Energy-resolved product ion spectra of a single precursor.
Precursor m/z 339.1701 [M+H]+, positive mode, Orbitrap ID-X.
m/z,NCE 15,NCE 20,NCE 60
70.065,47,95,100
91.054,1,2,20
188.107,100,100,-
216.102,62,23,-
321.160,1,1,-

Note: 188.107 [C12H14NO+] is the top peak at low CE, replaced by 70.065 [C4H8N+] once the energy is high.
1. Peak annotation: 216.102 C13H14NO2+, 188.107 C12H14NO+, 91.054 C7H7+, 70.065 C4H8N+
2. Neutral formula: C20H22N2O3
3. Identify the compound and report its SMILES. Cc1ccc(NC(=O)C2CCCN2C(=O)Cc2ccccc2)c(O)c1
